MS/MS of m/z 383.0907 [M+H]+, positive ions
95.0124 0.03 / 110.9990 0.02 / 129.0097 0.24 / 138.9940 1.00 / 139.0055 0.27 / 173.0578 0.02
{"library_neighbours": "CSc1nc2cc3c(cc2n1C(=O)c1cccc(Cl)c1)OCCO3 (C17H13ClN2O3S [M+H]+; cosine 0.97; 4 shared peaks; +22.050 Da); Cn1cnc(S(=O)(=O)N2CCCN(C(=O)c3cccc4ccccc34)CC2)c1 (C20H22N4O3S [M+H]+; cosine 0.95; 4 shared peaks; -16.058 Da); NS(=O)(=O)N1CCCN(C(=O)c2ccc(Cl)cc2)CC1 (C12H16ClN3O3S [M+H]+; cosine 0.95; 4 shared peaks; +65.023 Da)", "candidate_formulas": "C19H15ClN4O3 (+0.4 ppm), C11H16ClF5N4O3 (+0.8 ppm), C22H16F2O2S (-1.3 ppm), C16H19Cl2F3N2O (+2.0 ppm), C11H18F4N2O6S (+3.3 ppm); 95 CHNOPSFCl formulas within 5 ppm", "formula": "C19H15ClN4O3", "fragments": "138.9940 C7H4ClO+", "groups": "amide, nitrile, benzene ring, piperazine, furan, aryl chloride", "smiles": "c1(Cl)cccc(C(=O)N2CCN(c3oc(-c4ccco4)nc3C#N)CC2)c1", "instrument": "Orbitrap ID-X", "collision_energy": "60% (normalized)"}
